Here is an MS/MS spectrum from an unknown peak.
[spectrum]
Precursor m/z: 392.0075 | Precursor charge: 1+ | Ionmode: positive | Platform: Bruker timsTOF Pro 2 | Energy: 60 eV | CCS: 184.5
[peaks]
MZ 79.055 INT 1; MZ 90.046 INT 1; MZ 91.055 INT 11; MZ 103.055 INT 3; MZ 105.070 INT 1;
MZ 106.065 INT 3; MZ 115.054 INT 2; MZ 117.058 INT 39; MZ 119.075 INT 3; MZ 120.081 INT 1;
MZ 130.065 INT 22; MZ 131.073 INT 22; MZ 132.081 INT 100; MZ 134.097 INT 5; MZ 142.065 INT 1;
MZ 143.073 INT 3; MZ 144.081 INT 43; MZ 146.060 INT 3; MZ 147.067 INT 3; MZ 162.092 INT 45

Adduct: [M+H]+
Neutral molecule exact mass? 390.9990
Precursor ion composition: C16H15BrN3O2S+
What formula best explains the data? C16H14BrN3O2S
double_bond_equivalents: 11
Best-matching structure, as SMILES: C1(CO)CN(Cc2nnc(-c3ccc(Br)s3)o2)c2ccccc21
